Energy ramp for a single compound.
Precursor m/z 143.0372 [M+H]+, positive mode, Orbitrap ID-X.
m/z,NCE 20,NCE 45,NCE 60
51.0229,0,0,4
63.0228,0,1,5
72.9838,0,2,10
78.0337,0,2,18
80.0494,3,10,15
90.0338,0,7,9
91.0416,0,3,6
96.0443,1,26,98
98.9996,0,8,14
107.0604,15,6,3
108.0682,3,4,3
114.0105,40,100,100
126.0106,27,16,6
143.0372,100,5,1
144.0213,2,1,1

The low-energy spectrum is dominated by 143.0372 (C6H8ClN2+), the high-energy spectrum by 114.0105 (C5H5ClN+).
Interpreted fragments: 126.0106 C6H5ClN+; 114.0105 C5H5ClN+; 107.0604 C6H7N2+; 80.0494 C5H6N+; 78.0337 C5H4N+
Best-fit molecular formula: C6H7ClN2
Q: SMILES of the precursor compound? NCc1ccnc(Cl)c1
